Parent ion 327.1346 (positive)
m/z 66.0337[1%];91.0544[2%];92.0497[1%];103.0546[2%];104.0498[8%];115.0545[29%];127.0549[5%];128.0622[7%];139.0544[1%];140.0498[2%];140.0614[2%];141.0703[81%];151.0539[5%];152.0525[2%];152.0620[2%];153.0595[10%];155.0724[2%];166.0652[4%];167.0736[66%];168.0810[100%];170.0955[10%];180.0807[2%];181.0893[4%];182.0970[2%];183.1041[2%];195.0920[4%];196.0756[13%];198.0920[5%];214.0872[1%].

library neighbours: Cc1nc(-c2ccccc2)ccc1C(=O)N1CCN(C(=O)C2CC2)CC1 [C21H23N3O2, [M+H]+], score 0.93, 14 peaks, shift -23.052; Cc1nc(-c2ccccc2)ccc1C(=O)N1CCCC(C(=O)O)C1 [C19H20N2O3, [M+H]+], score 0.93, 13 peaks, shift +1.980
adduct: [M+H]+
formula: C18H18N2O4
smiles: Cc1nc(-c2ccccc2)ccc1C(=O)N1CCOC(C(=O)O)C1
name: 4-(2-methyl-6-phenylpyridine-3-carbonyl)morpholine-2-carboxylic acid
instrument: Bruker timsTOF Pro 2
collision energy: 60 eV
ccs: 177.2
